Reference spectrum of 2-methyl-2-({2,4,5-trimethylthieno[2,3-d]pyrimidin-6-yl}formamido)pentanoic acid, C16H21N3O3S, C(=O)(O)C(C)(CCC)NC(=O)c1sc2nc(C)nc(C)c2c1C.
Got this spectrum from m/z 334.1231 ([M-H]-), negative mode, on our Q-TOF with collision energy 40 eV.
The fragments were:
s above 30% of base peak:
177.0491
m 5-30%:
175.0340; 247.1288
w below 5%:
163.0338; 188.0829
